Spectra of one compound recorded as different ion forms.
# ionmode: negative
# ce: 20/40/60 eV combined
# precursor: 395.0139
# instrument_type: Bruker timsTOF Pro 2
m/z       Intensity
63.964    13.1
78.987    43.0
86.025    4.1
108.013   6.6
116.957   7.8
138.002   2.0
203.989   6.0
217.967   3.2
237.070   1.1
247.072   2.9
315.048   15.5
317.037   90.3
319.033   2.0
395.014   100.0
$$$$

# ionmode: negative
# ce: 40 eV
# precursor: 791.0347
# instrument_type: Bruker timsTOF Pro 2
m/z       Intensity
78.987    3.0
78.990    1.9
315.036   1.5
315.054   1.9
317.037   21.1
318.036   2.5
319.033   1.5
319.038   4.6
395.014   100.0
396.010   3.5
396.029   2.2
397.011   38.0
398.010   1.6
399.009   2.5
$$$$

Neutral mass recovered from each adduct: 396.0212 from 395.0139 as [M-H]-; 396.0210 from 791.0347 as [2M-H]-.
{"formula": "C13H17ClN2O6S2", "fragments": "from the [M-H]- precursor, 317.037 C12H14ClN2O4S-; 315.048 C12H15N2O4S2-; 116.957 C4H2ClS-; 78.987 CH3O2S-; 63.964 O2S-", "smiles": "CS(=O)(=O)N(CC(=O)O)CC1CN(C(=O)c2ccc(Cl)s2)CCO1"}
